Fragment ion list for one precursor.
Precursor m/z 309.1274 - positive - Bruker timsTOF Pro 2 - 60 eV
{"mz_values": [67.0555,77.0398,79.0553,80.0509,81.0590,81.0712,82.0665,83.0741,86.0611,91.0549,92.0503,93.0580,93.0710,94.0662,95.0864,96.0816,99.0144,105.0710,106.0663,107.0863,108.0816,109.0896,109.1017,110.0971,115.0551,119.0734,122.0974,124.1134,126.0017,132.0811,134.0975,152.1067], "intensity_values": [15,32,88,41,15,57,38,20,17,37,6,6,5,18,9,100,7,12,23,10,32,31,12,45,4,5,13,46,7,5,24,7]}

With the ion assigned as [M+H]+, the free molecule has mass 309.1274 - 1.0073 = 308.1201.
10 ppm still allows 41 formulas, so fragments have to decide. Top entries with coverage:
C15H20N2O3S +2.1 ppm, 100%
C10H15F3N6O2 -2.4 ppm, 99%
C8H17FN8O2S +7.1 ppm, 100%
Coverage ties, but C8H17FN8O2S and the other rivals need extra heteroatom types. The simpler C15H20N2O3S is right (+2.1 ppm; RDBE 7).
Explained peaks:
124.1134 C8H14N+, loss of C7H7NO3S
110.0971 C7H12N+, loss of C8H9NO3S
96.0816 C6H10N+, loss of C9H11NO3S
81.0712 C6H9+, loss of C9H12N2O3S
79.0553 C6H7+, loss of C9H14N2O3S
Explained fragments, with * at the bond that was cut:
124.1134 *N1CCCC1C1CCC1
81.0712 *CC(*)C1CCC1
79.0553 *CC(*)C1CCC1
Conclusion: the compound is COC(=O)c1csc(NC(=O)N2CCCC2C2CCC2)c1, formula C15H20N2O3S.
